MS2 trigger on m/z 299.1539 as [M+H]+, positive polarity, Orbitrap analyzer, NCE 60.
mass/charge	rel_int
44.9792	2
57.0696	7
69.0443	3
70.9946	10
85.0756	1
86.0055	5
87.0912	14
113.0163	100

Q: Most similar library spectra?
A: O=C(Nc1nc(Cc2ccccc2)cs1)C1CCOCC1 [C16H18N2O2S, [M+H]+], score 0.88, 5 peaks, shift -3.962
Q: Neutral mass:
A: 298.1463
Q: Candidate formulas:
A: C14H28Cl2O2 (0.0 ppm), C11H16F2N8 (+0.1 ppm), C13H19F5N2 (-0.7 ppm), C13H22N4O2S (+0.9 ppm); 13 CHNOPSFCl formulas within 5 ppm
Q: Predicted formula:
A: C13H22N4O2S
Q: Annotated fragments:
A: 113.0163 C4H5N2S+, 87.0912 C4H11N2+, 86.0055 C3H4NS+, 57.0696 C4H9+
Q: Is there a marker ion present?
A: 57.0696 = butyl cation
Q: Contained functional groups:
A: tertiary amine; carbamate; piperazine; thiazole
Q: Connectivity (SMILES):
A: CC(C)(C)OC(=O)N1CCN(Cc2csc(N)n2)CC1
